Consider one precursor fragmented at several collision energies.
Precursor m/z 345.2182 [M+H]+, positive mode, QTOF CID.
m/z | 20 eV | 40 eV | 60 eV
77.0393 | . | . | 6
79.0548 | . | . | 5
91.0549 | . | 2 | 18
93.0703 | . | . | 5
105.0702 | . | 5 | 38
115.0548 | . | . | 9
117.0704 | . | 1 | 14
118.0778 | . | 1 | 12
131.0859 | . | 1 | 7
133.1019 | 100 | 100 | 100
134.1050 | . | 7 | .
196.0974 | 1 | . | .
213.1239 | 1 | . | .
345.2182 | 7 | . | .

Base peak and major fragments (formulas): 133.1019 C10H13+; 118.0778 C9H10+; 117.0704 C9H9+; 105.0702 C8H9+; 91.0549 C7H7+
Chemical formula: C20H28N2O3
Structure, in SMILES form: Cc1cc(C)c(CNC(CO)CNC(=O)c2cc(C)oc2C)c(C)c1
Identify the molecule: N-[(2S)-3-hydroxy-2-{[(2,4,6-trimethylphenyl)methyl]amino}propyl]-2,5-dimethylfuran-3-carboxamide
